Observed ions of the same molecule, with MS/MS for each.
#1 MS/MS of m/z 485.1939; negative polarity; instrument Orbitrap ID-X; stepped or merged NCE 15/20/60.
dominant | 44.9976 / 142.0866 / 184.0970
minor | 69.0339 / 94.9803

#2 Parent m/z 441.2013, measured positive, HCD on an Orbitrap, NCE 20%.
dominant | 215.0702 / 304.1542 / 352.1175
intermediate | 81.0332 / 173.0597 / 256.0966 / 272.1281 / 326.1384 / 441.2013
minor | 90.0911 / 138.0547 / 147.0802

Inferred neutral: 440.1957 from 485.1939 as [M+HCOO]-; 440.1940 from 441.2013 as [M+H]+
From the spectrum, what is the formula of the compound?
C24H28N2O6
Assign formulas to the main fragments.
from the [M+H]+ precursor, 352.1175 C20H18NO5+, 326.1384 C19H20NO4+, 304.1542 C17H22NO4+, 272.1281 C16H18NO3+, 215.0702 C13H11O3+
2D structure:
COCCCNC(=O)C1CCC(=O)N(c2ccc3c(c2)OCO3)C1c1ccc(OC)cc1
Identity:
1-(2H-1,3-BENZODIOXOL-5-YL)-2-(4-METHOXYPHENYL)-N-(3-METHOXYPROPYL)-6-OXOPIPERIDINE-3-CARBOXAMIDE
